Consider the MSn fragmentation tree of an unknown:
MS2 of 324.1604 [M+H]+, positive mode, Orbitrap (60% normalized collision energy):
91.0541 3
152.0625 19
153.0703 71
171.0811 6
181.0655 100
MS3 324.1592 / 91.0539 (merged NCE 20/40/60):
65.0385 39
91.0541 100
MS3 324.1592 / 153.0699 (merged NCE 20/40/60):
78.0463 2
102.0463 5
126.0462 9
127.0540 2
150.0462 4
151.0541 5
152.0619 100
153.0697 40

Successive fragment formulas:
C20H22NO3+, minus C13H15NO3 gives C7H7+
C20H22NO3+, minus C8H13NO3 gives C12H9+
{"formula": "C20H21NO3", "smiles": "COC(=O)C1CCCN(C(=O)c2ccc(-c3ccccc3)cc2)C1", "name": "methyl 1-([1,1'-biphenyl]-4-ylcarbonyl)-3-piperidinecarboxylate"}
